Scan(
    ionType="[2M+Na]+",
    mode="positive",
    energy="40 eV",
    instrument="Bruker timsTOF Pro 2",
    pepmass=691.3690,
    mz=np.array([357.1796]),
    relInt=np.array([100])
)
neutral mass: 334.1893
formula: C18H26N2O4
fragments: 357.1796 C18H26N2NaO4+
